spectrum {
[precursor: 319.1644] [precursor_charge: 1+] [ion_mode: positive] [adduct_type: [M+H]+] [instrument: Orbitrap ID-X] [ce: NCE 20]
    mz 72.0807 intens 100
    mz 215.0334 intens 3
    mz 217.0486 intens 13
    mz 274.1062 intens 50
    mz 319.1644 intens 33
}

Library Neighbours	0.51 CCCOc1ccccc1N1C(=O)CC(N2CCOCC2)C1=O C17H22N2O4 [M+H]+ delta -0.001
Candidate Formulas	C12H23ClN6O2 (+0.1 ppm), C13H26F3O3P (-0.1 ppm), C18H23FN2S (+1.7 ppm), C8H21F3N8S (+2.9 ppm); 17 CHNOPSFCl formulas within 5 ppm
Formula	C18H23FN2S
Smiles	CN(C)CCN(C)Cc1ccccc1Sc1ccccc1F
